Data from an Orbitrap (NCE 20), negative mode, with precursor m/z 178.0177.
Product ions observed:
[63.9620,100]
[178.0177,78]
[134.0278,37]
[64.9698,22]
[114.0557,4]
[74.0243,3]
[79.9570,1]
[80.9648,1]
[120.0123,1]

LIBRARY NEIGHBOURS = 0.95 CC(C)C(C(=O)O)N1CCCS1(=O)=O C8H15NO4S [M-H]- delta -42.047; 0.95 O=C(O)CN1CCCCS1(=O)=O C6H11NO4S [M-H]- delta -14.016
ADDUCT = [M-H]-
NEUTRAL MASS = 179.0252
FORMULA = C5H9NO4S
GROUPS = carboxylic acid; sulfonamide
SMILES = C1CCN(CC(=O)O)S1(=O)=O
